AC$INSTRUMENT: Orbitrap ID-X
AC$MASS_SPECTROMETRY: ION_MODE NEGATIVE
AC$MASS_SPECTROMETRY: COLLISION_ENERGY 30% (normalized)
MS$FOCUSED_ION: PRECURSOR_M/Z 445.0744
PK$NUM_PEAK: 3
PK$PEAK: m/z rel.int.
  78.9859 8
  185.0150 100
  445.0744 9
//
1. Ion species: [M-H]-
2. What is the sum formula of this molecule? C19H24Cl2N2O4S
3. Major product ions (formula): 78.9859 CH3O2S-
4. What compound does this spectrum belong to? N-(4-{3-[2-(3,4-Dichlorophenyl)ethyl](methyl)amino]-2-hydroxypropoxy}phenyl)methanesulfonamide
5. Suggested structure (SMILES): CN(CCc1ccc(Cl)c(Cl)c1)CC(O)COc1ccc(NS(C)(=O)=O)cc1
